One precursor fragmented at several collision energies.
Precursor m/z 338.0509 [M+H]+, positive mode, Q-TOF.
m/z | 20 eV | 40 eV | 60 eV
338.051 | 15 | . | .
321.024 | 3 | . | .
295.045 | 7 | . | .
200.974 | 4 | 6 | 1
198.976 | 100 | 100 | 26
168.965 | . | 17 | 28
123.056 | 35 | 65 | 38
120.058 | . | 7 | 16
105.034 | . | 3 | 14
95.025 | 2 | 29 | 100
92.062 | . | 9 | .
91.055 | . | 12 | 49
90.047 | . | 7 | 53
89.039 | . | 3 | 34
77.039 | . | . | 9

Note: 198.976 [C8H8BrO+] is the top peak at low CE, replaced by 95.025 [C4H3N2O+] once the energy is high.
Main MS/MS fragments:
198.976 C8H8BrO+; 168.965 C7H6Br+; 123.056 C6H7N2O+; 120.058 C6H6N3+; 105.034 C7H5O+; 95.025 C4H3N2O+; 91.055 C7H7+; 90.047 C7H6+
From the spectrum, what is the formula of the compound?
C14H16BrN3O2
Name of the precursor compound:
N-[(3-bromo-5-methoxyphenyl)methyl]-1-ethyl-1H-pyrazole-3-carboxamide
Suggested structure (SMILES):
CCn1ccc(C(=O)NCc2cc(Br)cc(OC)c2)n1
